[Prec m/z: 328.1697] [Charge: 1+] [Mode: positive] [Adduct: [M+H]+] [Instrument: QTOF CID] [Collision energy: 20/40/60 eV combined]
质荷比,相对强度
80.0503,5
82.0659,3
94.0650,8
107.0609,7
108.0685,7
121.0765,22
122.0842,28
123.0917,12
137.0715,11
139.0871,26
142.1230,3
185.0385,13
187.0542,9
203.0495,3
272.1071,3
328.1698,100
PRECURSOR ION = C15H26N3O3S+
FORMULA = C15H25N3O3S
RDBE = 5
SMILES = CC(C)C1CN(S(=O)(=O)c2ccc(N(C)C)nc2)CCCO1
